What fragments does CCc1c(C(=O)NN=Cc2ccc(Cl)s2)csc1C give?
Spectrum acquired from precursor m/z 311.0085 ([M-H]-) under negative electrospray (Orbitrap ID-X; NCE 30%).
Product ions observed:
**High** 275.031
**Mid** 81.975,215.063,219.030,232.001,247.026,260.007,311.007
